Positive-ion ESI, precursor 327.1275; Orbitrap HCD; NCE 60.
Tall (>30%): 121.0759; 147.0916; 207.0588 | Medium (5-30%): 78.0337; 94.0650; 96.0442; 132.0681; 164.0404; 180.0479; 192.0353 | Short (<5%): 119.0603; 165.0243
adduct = [M+H]+
formula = C17H18N4OS
smiles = COc1ccc2sc(N3CCN(c4ccccn4)CC3)nc2c1
